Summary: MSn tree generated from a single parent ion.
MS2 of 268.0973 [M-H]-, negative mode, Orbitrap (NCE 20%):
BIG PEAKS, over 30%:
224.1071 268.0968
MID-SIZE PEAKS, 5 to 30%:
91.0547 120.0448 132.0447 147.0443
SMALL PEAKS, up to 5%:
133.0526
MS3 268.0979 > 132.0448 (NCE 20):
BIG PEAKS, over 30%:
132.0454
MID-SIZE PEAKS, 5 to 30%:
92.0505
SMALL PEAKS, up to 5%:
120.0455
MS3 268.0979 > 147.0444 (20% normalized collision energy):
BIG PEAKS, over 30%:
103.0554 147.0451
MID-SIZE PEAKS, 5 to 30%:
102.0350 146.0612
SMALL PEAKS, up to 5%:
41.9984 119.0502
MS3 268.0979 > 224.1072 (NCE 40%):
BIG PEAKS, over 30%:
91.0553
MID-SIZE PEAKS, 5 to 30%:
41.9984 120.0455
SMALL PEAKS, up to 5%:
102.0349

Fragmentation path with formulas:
C16H14NO3- -(C8H8O2)-> C8H6NO-
C16H14NO3- -(C7H7NO)-> C9H7O2-
C16H14NO3- -(CO2)-> C15H14NO-
1. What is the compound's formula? C16H15NO3
2. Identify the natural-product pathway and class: Amino acids and Peptides / Small peptides
3. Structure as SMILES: O=C(NC(Cc1ccccc1)C(=O)O)c1ccccc1
4. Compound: N-Benzoyl-l-phenylalanine
5. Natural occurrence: Penicillium brevicompactum
